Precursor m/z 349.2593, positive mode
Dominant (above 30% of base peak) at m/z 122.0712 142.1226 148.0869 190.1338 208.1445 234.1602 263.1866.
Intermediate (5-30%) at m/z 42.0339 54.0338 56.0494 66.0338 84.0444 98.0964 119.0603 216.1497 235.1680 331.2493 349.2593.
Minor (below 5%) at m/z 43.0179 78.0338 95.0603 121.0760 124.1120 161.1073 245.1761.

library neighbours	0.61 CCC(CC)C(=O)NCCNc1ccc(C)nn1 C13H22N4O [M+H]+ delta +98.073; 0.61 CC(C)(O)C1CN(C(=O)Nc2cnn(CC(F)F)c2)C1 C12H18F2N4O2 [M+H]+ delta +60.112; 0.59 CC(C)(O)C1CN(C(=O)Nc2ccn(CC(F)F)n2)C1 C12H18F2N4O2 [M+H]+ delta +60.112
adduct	[M+H]+
candidate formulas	C19H32N4O2 (-1.4 ppm), C12H29FN10O (+3.0 ppm), C12H32N10S (-3.4 ppm), C16H33FN4O3 (-4.7 ppm); 7 CHNOPSFCl formulas within 5 ppm
formula	C19H32N4O2
groups	alcohol; tertiary amine; piperidine; pyrimidine
smiles	Cc1cc(N2CCC(C)(O)CC2)nc(C(C)N2CCC(C)(O)CC2)n1
instrument	Orbitrap ID-X, MSn scans merged into one pseudo-MS2
collision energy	merged NCE 20/40/45/60
